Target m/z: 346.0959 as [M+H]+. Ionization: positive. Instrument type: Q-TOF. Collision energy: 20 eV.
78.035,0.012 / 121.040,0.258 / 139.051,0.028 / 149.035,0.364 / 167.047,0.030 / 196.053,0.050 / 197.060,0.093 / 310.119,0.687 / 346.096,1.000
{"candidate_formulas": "C14H19NO7S (+1.2 ppm), C17H16ClN3O3 (+1.8 ppm), C12H21F2NO4S2 (+1.8 ppm), C11H18ClF2N3O5 (-4.9 ppm); 86 CHNOPSFCl formulas within 10 ppm", "formula": "C17H16ClN3O3", "fragments": "310.119 C17H16N3O3+; 196.053 C10H11ClNO+; 149.035 C7H5N2O2+; 121.040 C6H5N2O+", "smiles": "COc1ccc(Cl)c2c1N(C(=O)c1ccc(C(N)=O)cn1)CCC2"}
